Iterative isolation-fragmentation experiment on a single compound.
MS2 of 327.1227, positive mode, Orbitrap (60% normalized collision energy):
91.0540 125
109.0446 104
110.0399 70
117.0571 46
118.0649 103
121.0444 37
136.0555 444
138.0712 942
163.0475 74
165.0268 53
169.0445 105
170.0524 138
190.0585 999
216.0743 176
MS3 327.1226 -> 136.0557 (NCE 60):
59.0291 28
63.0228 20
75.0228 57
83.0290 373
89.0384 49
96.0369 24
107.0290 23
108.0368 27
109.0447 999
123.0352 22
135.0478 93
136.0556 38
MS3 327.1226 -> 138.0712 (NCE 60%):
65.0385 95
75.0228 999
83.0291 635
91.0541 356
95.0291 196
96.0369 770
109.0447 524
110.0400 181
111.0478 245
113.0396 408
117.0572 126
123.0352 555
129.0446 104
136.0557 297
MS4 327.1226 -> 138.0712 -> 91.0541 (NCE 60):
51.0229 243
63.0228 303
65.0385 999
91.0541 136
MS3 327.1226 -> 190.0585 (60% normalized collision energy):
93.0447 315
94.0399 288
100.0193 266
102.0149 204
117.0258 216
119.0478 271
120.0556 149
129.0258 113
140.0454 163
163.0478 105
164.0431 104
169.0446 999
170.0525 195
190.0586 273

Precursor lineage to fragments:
C15H15F4N4+ -(C7H8F3N3)-> C8H7FN+
C15H15F4N4+ -(C7H6F3N3)-> C8H9FN+ -(CH2FN)-> C7H7+
C15H15F4N4+ -(C8H8FN)-> C7H7F3N3+
ADDUCT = [M+H]+
FORMULA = C15H14F4N4
NAME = 2-[4-(4-fluorophenyl)piperazin-1-yl]-4-(trifluoromethyl)pyrimidine
SMILES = Fc1ccc(N2CCN(c3nccc(C(F)(F)F)n3)CC2)cc1
